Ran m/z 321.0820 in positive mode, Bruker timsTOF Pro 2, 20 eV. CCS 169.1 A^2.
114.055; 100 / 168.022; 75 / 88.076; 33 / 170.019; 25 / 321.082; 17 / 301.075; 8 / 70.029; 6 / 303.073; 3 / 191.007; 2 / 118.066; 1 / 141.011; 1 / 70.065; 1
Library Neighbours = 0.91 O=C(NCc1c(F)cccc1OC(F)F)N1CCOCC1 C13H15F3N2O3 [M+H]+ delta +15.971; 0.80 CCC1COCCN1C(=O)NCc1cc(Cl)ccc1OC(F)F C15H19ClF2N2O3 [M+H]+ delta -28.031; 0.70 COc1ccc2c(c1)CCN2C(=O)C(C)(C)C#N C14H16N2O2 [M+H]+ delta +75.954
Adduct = [M+H]+
Candidate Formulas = C16H17ClN2OS (-0.9 ppm), C13H15ClF2N2O3 (+2.5 ppm), C7H13F4N6O2P (-8.3 ppm); 76 CHNOPSFCl formulas within 10 ppm
Formula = C13H15ClF2N2O3
Precursor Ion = C13H16ClF2N2O3+
Groups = urea, benzene ring, morpholine, aryl chloride
Smiles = O=C(NCc1cc(Cl)ccc1OC(F)F)N1CCOCC1
